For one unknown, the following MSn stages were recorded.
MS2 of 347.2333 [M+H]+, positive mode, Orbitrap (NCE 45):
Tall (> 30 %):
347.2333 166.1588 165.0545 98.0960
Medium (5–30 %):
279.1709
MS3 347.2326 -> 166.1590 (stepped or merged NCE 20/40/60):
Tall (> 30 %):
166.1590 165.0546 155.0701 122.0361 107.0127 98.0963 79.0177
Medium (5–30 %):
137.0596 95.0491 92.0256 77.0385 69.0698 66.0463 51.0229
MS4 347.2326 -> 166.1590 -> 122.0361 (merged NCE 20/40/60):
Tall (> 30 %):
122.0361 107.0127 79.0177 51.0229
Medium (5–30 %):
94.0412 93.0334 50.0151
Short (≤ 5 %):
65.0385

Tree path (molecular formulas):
C20H31N2O3+ -(C9H11NO3)-> C11H20N+
Write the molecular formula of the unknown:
C20H30N2O3
Annotated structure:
C1CCCC1N1CCC(CNC(=O)c2cc(OC)cc(OC)c2)CC1
